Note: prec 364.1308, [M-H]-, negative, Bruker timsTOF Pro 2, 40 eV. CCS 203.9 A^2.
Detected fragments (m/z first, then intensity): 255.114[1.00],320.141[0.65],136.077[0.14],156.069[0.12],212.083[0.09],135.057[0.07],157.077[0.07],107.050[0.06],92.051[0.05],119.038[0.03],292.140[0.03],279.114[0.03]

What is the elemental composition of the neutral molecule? C20H19N3O4. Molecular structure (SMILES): Cc1c(C(=O)O)cnn1-c1ccc(C(=O)N2CCCC2c2ccco2)cc1.
